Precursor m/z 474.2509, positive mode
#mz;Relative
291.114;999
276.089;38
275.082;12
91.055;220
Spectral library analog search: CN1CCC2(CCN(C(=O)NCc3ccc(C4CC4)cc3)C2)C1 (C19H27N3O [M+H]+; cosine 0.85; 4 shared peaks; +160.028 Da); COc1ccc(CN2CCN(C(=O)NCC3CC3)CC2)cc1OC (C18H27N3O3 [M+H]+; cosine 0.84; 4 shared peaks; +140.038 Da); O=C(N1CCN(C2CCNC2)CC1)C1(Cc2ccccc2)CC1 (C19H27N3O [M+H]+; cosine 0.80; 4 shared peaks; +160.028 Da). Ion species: [M+H]+. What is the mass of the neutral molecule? 473.2427. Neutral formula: C27H31N5O3. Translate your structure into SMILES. O=C(c1cn(Cc2ccccc2)nc1-c1ccccc1OC)N1CCN(CC(=O)NC2CC2)CC1. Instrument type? Bruker timsTOF Pro 2. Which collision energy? 40 eV. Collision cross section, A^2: 223.7.
